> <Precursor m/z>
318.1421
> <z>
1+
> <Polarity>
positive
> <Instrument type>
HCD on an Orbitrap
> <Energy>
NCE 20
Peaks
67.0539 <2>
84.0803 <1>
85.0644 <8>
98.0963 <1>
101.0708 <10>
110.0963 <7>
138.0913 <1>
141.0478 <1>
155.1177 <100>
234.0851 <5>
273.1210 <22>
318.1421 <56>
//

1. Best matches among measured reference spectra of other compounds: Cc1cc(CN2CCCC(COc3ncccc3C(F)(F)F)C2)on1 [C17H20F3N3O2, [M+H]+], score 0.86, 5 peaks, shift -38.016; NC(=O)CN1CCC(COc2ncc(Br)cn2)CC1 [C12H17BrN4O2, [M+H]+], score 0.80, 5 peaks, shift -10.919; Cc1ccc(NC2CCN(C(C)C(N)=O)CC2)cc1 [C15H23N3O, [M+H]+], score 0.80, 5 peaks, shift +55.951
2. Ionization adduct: [M+H]+
3. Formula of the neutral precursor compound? C14H18F3N3O2
4. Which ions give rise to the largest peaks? 273.1210 C13H16F3N2O+; 155.1177 C8H15N2O+; 110.0963 C7H12N+; 101.0708 C4H9N2O+; 85.0644 C5H9O+
5. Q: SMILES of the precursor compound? c1ccc(C(F)(F)F)c(OCC2CCCN(CC(N)=O)C2)n1
